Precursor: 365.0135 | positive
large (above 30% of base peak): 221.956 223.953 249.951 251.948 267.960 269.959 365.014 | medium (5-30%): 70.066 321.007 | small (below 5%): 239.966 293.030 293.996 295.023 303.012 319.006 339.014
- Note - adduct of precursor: [M+H]+
- MONOISOTOPIC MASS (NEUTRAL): 364.0059
- What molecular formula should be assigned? C15H13BrN2O4
- What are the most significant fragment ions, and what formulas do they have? 249.951 C10H5BrNO2+; 221.956 C9H5BrNO+; 70.066 C4H8N+
- What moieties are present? carboxylic acid; amide; benzene ring; pyridine; aryl bromide
- In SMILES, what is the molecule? c1cc(Br)cc2c(=O)cc(C(=O)N(CC(=O)O)C3CC3)[nH]c12
- Proposed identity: 2-[1-(6-bromo-4-oxo-1,4-dihydroquinolin-2-yl)-N-cyclopropylformamido]acetic acid
- Instrument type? Bruker timsTOF Pro 2
- Collision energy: 20 eV
- Collision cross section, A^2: 173.8
